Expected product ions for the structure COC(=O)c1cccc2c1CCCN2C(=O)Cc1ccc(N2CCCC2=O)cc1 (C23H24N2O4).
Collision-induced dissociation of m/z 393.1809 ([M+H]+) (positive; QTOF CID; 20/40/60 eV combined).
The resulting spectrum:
MZ = [361.1556, 174.0922, 160.0768, 132.0818, 333.1600, 172.0767, 106.0659, 393.1818, 117.0582, 202.0861, 220.1127, 130.0660, 305.1646, 144.0816, 131.0863, 164.0713];
relInt = [100, 50, 21, 16, 14, 9, 9, 7, 4, 4, 4, 3, 3, 3, 3, 2];
CCS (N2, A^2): 188.7
